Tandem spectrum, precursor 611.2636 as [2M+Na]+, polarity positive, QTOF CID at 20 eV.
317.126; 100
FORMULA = C18H18N2O2
PRECURSOR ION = C36H36N4NaO4+
FRAGMENTS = 317.126 C18H18N2NaO2+
